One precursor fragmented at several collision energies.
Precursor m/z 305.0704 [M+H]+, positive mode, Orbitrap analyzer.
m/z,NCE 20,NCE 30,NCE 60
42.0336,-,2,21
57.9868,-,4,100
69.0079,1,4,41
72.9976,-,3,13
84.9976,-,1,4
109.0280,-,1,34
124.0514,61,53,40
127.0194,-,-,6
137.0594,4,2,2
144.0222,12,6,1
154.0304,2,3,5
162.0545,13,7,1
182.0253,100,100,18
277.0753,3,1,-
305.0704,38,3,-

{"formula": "C13H12N4O3S", "smiles": "c1(OC)ccc(OCc2nn3c(=O)c(C)nnc3s2)cc1"}
